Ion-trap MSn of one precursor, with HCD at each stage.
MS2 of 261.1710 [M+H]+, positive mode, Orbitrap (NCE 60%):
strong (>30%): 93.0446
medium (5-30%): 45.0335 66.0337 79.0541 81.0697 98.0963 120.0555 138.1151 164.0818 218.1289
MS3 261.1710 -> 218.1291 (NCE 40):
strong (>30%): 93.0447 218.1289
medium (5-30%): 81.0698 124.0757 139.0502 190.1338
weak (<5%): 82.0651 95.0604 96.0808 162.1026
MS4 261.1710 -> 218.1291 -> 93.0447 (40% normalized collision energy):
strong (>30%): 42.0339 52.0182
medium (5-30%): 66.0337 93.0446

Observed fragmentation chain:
C14H21N4O+ -(C2H5N)-> C12H16N3O+ -(C7H11NO)-> C5H5N2+
Formula	C14H20N4O
Smiles	Cc1nccc(C(=O)N2CCN3CCCCC3C2)n1
